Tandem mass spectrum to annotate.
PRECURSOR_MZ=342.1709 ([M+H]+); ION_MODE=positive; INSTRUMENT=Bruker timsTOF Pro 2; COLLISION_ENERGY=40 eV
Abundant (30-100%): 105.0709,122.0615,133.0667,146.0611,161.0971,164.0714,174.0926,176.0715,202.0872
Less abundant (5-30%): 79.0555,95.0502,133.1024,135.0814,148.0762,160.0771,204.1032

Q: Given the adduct [M+H]+, what is the neutral mass? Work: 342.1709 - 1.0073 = 341.1636 Da.
The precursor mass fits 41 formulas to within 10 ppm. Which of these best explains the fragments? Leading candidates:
C13H23N7O2S +0.7 ppm, 100%
C20H23NO4 +2.7 ppm, 100%
C18H20FN5O -4.6 ppm, 100%
Coverage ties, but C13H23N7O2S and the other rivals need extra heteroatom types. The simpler C20H23NO4 is right (+2.7 ppm; RDBE 10).
Formulas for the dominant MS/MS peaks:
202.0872 C12H12NO2+, loss of C8H12O2
174.0926 C11H12NO+, loss of C9H12O3
164.0714 C9H10NO2+, loss of C11H14O2
146.0611 C9H8NO+, loss of C11H16O3
105.0709 C8H9+, loss of C12H15NO4
Substructures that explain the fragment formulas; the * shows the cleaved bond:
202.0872 *CC(*)COc1ccc2c(c1)NC(=O)CC2
164.0714 *Oc1ccc2c(c1)NC(=O)CC2
146.0611 *c1ccc2c(c1)NC(=O)CC2
105.0709 *c1cccc(CC)c1
Answer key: 7-[3-(3-ethylphenoxy)-2-hydroxypropoxy]-1,2,3,4-tetrahydroquinolin-2-one (C20H23NO4); SMILES CCc1cccc(OCC(O)COc2ccc3c(c2)NC(=O)CC3)c1
